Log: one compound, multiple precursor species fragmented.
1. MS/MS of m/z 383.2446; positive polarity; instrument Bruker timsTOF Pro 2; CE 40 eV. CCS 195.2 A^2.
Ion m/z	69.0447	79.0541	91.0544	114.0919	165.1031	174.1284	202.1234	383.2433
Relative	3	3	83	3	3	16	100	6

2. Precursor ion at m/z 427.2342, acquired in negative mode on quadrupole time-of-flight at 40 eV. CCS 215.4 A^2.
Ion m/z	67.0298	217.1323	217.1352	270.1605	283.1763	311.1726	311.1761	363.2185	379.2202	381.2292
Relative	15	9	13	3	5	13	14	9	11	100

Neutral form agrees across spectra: 382.2373 from 383.2446 as [M+H]+, 382.2360 from 427.2342 as [M+HCOO]-.
Formula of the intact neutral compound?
C22H30N4O2
Fragmentation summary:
from the [M+HCOO]- precursor, 381.2292 C22H29N4O2-; 363.2185 C22H27N4O-; 217.1352 C13H17N2O-; 67.0298 C3H3N2-
Report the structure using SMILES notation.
O=C(NC1CC(Cn2cccn2)CC1O)C1CCN(Cc2ccccc2)CC1
Compound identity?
rac-1-benzyl-N-[(1R,2R)-2-hydroxy-4-[(1H-pyrazol-1-yl)methyl]cyclopentyl]piperidine-4-carboxamide
